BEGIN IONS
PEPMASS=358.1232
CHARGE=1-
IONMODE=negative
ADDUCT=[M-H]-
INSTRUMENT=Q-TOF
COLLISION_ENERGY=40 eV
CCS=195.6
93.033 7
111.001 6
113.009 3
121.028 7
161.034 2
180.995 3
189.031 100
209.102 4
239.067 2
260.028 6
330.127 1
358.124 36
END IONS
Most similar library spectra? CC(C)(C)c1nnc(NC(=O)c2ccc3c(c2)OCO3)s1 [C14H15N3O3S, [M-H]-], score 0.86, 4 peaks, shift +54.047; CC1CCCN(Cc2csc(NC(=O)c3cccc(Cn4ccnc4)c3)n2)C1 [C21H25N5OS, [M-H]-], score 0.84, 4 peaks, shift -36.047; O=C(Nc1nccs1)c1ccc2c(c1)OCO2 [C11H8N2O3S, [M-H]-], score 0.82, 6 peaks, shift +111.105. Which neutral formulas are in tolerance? C18H21N3O3S (+0.3 ppm), C14H21N3O8 (-6.6 ppm), C10H19F6N3O4 (+7.0 ppm), C16H20F3N3OS (+7.1 ppm); 77 CHNOPSFCl formulas within 10 ppm. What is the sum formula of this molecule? C18H21N3O3S. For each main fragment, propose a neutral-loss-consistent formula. 121.028 C7H5O2-; 111.001 C4H3N2S-; 93.033 C6H5O-. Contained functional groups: amide; tertiary amine; benzene ring; piperidine; thiazole. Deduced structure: CC1CCN(Cc2csc(NC(=O)c3ccc4c(c3)OCO4)n2)CC1.
